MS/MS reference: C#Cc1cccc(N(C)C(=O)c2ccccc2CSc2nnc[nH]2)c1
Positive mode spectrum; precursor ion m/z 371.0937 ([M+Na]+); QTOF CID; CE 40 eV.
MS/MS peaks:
mz & Relative & ion \\
91.054 & 5 & C7H7+ \\
105.032 & 5 &  \\
105.035 & 5 &  \\
119.047 & 7 &  \\
119.052 & 11 &  \\
119.059 & 6 &  \\
233.083 & 19 &  \\
248.108 & 100 & C17H14NO+ \\
CCS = 186.1
